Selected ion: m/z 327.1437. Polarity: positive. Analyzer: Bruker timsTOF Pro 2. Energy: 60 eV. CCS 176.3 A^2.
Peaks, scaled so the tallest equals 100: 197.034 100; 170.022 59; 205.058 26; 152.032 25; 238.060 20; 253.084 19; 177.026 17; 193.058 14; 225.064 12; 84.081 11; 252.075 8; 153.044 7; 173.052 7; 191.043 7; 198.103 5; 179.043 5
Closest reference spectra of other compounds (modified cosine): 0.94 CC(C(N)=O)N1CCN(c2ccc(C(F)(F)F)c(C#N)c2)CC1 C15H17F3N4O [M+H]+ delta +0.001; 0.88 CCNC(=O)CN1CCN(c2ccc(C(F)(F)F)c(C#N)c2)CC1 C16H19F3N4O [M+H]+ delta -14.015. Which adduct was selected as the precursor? [M+H]+. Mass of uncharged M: 326.1354. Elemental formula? C15H17F3N4O. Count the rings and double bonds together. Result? 8. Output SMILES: CC(C(N)=O)N1CCN(c2cc(C#N)ccc2C(F)(F)F)CC1.
